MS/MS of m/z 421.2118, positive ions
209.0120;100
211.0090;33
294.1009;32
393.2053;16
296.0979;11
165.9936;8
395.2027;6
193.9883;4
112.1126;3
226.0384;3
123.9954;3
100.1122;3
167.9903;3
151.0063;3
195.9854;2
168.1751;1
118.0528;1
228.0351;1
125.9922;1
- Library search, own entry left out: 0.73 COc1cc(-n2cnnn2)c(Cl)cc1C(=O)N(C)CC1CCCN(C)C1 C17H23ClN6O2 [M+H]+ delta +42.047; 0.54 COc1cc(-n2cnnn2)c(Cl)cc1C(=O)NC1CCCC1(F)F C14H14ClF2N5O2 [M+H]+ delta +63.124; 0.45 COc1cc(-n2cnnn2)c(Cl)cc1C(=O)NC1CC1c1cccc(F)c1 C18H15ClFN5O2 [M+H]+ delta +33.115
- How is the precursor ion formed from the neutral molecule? [M+H]+
- Monoisotopic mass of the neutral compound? 420.2041
- Molecular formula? C20H29ClN6O2
- Assign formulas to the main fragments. 112.1126 C7H14N+
- What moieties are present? amide; methoxy; tertiary amine; benzene ring; piperidine; aryl chloride
- Give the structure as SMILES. COc1cc(-n2cnnn2)c(Cl)cc1C(=O)NCC(C(C)C)N1CCC(C)CC1
- Proper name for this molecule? 5-chloro-2-methoxy-N-[3-methyl-2-(4-methylpiperidin-1-yl)butyl]-4-(1H-1,2,3,4-tetrazol-1-yl)benzamide
- MS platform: Bruker timsTOF Pro 2
- Energy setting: 20/40/60 eV combined
- Collision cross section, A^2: 210.2
